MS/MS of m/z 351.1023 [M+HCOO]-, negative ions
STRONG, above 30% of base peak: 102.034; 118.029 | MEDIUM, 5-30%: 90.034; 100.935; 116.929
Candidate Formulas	C15H18N2O3S (+0.9 ppm), C12H22ClF3OS (+2.9 ppm), C8H21ClFN4O3P (+5.6 ppm), C8H15FN8O2S (+6.0 ppm); 51 CHNOPSFCl formulas within 10 ppm
Formula	C15H18N2O3S
Precursor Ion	C16H19N2O5S-
Fragments	118.029 C7H4NO-; 102.034 C7H4N-; 90.034 C6H4N-
Rdbe	8
Smiles	CC1CN(C(=O)COc2ccc(C#N)cc2)CC(C)S1=O
Instrument	Bruker timsTOF Pro 2
Collision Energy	40 eV
Ccs	193.7
